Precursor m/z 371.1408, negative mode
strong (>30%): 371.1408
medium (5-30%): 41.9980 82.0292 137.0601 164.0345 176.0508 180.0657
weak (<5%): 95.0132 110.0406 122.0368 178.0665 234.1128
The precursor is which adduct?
[M-H]-
What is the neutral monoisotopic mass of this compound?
372.1485
Provide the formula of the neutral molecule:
C20H21FN2O4
Product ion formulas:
180.0657 C9H10NO3-; 164.0345 C8H6NO3-; 137.0601 C8H9O2-; 122.0368 C7H6O2-; 110.0406 C6H5FN-; 95.0132 C5H3O2-; 82.0292 C4H4NO-; 41.9980 CNO-
Key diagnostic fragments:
41.9980 = cyanate
Detected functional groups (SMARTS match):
amide; lactam; methoxy; benzene ring; aryl fluoride
In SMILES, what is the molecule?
COc1cc(OC)cc(C(=O)NCC2CC(=O)N(c3ccc(F)cc3)C2)c1
Instrument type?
Orbitrap ID-X
Collision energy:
stepped or merged NCE 20/45/60
